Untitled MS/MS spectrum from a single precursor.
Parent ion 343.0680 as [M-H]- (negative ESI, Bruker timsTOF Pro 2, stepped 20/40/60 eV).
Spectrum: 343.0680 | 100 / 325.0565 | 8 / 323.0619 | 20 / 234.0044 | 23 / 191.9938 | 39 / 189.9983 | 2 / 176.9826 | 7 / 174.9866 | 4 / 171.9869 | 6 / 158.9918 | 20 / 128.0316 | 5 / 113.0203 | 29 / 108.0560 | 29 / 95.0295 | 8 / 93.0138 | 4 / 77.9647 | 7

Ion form [M-H]-; neutral M computed as 343.0680 + 1.0073 = 344.0753.
Accurate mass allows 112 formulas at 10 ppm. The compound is C13H14F2N4O3S (-0.6 ppm, 8 rings plus double bonds).
Main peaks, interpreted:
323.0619 C13H12FN4O3S-, loss of hydrogen fluoride (FH)
234.0044 C8H6F2NO3S-, loss of C5H7N3
191.9938 C6H4F2NO2S-, loss of C7H9N3O
113.0203 C6H3F2-, loss of C7H10N4O3S
108.0560 C5H6N3-, loss of C8H7F2NO3S
These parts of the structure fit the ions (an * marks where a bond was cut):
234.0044 *OC(*)CNS(=O)(=O)c1cccc(F)c1F
191.9938 *NS(=O)(=O)c1cccc(F)c1F
113.0203 *c1cccc(F)c1F
108.0560 *CCC(*)c1ncn[nH]1
Best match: O=S(=O)(NCC1CCC(c2ncn[nH]2)O1)c1cccc(F)c1F [C13H14F2N4O3S]
